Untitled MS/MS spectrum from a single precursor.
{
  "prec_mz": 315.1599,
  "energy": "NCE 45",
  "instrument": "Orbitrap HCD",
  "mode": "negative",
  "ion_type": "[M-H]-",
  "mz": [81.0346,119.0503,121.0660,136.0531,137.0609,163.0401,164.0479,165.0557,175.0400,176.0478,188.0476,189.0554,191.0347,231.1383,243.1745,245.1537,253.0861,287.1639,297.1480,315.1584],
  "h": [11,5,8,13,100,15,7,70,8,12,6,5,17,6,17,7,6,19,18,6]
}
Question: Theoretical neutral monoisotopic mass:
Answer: 316.1675
Question: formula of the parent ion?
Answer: C19H23O4-
Question: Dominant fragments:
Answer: 297.1480 C19H21O3-, 287.1639 C18H23O3-, 243.1745 C17H23O-, 165.0557 C9H9O3-, 137.0609 C8H9O2-
Question: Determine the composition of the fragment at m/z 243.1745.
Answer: C17H23O-
Question: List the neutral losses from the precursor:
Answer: H2O (water) to 297.1480, CO (carbon monoxide) to 287.1639
Question: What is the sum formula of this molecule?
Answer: C19H24O4
Question: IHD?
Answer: 8
Question: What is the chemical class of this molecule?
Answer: Carbonyl compounds
Question: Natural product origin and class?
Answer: Polyketides / Aromatic polyketides
Question: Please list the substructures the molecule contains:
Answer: ketone; aldehyde; phenol; benzene ring
Question: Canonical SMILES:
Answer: c1(CC(=O)C=CC(C)=CC(C)CC)cc(O)c(C)c(O)c1C=O
Question: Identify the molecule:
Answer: 6-[(3E,5E,7S)-5,7-dimethyl-2-oxonona-3,5-dienyl]-2,4-dihydroxy-3-methylbenzaldehyde
Question: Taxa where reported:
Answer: Penicillium sclerotiorum, Aspergillus nidulans
